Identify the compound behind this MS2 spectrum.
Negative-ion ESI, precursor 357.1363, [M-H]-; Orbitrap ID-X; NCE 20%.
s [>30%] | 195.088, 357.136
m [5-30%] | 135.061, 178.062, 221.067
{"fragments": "221.067 C9H9N4O3-, 195.088 C8H11N4O2-, 178.062 C8H8N3O2-", "formula": "C18H19FN4O3", "rdbe": "11", "smiles": "O=C(CC=Cc1ccccc1F)NC1CCN(c2cc(=O)[nH]c(=O)[nH]2)C1"}
